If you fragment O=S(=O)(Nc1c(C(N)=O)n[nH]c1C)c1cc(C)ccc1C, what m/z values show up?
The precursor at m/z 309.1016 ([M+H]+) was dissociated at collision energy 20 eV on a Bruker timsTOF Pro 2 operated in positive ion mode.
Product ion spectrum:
m/z,Rel. Int.,annotation
96.055,3,C4H6N3+
105.070,3,C8H9+
123.067,5,C5H7N4+
124.052,10,C5H6N3O+
133.066,22,
139.062,4,C5H7N4O+
140.070,100,
228.113,9,
292.076,37,C13H14N3O3S+
309.103,6,C13H17N4O3S+
Collision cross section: 163.9
